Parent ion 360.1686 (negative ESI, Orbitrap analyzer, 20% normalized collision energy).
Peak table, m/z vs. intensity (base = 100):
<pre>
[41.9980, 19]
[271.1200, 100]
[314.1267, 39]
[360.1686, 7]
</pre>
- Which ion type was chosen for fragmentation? [M-H]-
- Which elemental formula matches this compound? C17H23N5O4
- Give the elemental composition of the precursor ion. C17H22N5O4-
- Characteristic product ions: 41.9980 = cyanate
- RDBE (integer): 9
- Give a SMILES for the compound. CCOC(=O)NC1CCN(C(=O)c2cc(C)nc3c2c(=O)[nH]n3C)CC1
